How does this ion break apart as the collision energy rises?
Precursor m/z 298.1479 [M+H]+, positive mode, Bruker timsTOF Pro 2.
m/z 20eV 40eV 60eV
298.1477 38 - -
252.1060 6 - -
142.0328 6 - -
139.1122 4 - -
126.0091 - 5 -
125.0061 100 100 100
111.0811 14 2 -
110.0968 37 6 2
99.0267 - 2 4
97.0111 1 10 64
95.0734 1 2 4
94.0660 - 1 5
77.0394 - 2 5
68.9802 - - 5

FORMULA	C15H23NO3S
SMILES	CCOC1CC(CO)(NC(=O)c2cscc2C)C1(C)C
